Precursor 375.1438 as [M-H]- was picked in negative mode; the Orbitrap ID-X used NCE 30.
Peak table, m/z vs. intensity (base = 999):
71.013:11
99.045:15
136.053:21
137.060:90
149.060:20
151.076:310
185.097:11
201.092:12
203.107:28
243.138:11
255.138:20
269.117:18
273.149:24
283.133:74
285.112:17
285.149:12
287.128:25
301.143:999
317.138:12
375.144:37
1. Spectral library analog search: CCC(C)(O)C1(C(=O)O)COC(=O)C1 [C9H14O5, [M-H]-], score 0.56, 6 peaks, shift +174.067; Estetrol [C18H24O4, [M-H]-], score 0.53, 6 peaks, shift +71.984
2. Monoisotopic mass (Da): 376.1522
3. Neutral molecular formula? C20H24O7
4. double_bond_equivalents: 9
5. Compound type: Terpene lactones
6. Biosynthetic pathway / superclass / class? Terpenoids > Triterpenoids > Quassinoids
7. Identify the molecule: Ailanthone
8. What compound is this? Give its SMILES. C=C1C(O)C2(O)OCC34C(CC5C(C)=CC(=O)C(O)C5(C)C23)OC(=O)CC14
9. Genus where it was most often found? Ailanthus
